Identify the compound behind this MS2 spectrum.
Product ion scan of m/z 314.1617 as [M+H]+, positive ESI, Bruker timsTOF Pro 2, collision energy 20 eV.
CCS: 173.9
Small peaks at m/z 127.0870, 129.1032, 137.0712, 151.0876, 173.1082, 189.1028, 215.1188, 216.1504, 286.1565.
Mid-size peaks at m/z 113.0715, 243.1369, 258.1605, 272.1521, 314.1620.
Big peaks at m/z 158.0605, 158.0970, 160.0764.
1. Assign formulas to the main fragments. 272.1521 C14H18N5O+, 137.0712 C7H9N2O+, 113.0715 C5H9N2O+
2. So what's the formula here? C16H19N5O2
3. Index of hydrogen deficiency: 10
4. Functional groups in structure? amide, benzene ring, piperazine
5. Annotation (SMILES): CC(=O)N1CCN(C(=O)c2cn(-c3ccc(C)cc3)nn2)CC1
